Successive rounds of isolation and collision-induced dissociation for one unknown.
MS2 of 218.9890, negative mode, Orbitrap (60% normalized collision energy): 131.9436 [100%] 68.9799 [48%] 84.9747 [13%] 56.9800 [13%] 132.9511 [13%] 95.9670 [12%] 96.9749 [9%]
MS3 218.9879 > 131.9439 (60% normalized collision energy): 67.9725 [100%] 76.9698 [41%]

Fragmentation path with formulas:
C8H8ClO3S- -(C4H7O2)-> C4HClOS-
- Determine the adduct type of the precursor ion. [M-H]-
- What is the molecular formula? C8H9ClO3S
- Structure, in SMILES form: CC(C)Oc1cc(C(=O)O)sc1Cl
- What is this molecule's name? 5-Chloro-4-isopropoxythiophene-2-carboxylic acid
